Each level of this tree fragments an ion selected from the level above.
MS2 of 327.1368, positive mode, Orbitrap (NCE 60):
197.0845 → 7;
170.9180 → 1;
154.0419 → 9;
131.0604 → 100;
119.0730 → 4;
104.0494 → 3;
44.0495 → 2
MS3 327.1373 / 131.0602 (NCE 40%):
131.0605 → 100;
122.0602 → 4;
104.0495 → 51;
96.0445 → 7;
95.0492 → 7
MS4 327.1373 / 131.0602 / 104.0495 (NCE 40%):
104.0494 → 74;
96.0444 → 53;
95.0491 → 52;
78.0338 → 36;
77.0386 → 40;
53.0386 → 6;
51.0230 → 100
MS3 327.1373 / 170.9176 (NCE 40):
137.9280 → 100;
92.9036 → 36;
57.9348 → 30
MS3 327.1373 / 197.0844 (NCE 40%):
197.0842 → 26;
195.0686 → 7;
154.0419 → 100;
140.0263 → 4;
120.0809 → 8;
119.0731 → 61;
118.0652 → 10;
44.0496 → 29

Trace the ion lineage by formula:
C18H20ClN4+, minus C10H13ClN2 gives C8H7N2+, minus CHN gives C7H6N+
C18H20ClN4+, minus C8H6N2 gives C10H14ClN2+
{"adduct": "[M+H]+", "formula": "C18H19ClN4", "smiles": "Clc1ccc(N2CCN(Cc3c[nH]c4ncccc34)CC2)cc1"}
